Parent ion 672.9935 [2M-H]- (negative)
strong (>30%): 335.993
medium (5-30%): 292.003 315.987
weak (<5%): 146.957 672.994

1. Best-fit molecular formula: C10H9F2N3O4S2
2. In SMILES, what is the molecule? Cc1[nH]nc(C(F)F)c1NS(=O)(=O)c1csc(C(=O)O)c1
3. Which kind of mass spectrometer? Bruker timsTOF Pro 2
4. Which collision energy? 20 eV
5. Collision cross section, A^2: 222.8
